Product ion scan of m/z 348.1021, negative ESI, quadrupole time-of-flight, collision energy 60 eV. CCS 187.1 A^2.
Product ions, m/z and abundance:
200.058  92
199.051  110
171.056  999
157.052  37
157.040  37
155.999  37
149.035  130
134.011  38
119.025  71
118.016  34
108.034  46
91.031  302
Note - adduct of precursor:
[M-H]-
How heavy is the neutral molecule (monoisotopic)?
349.1096
m/z 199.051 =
C11H7N2O2-
What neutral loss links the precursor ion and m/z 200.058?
C5H10NO2S
Deduce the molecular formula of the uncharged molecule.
C16H19N3O4S
In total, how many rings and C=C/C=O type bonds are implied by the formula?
9
Any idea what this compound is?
3-methyl-N-[5-(piperidine-1-sulfonyl)pyridin-2-yl]furan-2-carboxamide
Give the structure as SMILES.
Cc1ccoc1C(=O)Nc1ccc(S(=O)(=O)N2CCCCC2)cn1
